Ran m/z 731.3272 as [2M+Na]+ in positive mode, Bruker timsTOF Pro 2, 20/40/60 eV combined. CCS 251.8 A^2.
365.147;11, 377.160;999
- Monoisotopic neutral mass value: 354.1692
- Formula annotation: C19H22N4O3
- How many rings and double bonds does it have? 11
